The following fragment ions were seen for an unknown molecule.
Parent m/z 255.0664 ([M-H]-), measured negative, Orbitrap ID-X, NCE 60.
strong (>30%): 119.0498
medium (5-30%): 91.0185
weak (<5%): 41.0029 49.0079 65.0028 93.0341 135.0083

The [M-H]- assignment implies a neutral mass of 255.0664 + 1.0073 = 256.0737 Da.
Candidate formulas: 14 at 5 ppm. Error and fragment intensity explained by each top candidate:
C15H12O4 +0.5 ppm, 100%
C13H14F2OS +1.3 ppm, 100%
C10H13ClN4O2 +3.8 ppm, 100%
C12H13FO5 -4.0 ppm, 100%
Candidate C15H12O4 preferred (+0.5 ppm, RDBE 10); candidates such as C12H13FO5 achieve the same coverage only with more heteroatom kinds.
Identify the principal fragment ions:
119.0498 C8H7O-, loss of C7H4O3
91.0185 C6H3O-, loss of C9H8O3
Natural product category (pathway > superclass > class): Shikimates and Phenylpropanoids / Flavonoids
Reported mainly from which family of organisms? Fabaceae
Identification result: isoliquiritigenin (C15H12O4) with SMILES Oc1ccc(C=CC(=O)c2ccc(O)cc2O)cc1.
